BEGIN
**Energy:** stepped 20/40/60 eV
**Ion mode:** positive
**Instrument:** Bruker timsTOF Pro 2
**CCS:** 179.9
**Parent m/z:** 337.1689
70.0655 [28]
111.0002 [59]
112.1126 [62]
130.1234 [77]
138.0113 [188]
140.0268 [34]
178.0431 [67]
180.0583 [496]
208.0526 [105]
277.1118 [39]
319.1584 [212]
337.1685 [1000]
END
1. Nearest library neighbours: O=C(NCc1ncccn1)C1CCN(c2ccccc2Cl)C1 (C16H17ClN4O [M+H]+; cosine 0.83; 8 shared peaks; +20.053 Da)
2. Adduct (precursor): [M+H]+
3. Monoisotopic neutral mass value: 336.1605
4. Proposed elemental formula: C18H25ClN2O2
5. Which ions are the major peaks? 319.1584 C18H24ClN2O+, 208.0526 C11H11ClNO+, 180.0583 C10H11ClN+, 138.0113 C7H5ClN+, 130.1234 C7H16NO+
6. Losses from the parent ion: H2O (water) to 319.1584
7. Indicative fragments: 70.0655 = pyrrolinium (proline/pyrrolidine immonium)
8. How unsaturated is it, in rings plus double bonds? 7
9. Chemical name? 1-{1-[1-(2-chlorophenyl)pyrrolidine-3-carbonyl]pyrrolidin-2-yl}propan-2-ol
10. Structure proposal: C1CN(c2ccccc2Cl)CC1C(=O)N1CCCC1CC(C)O
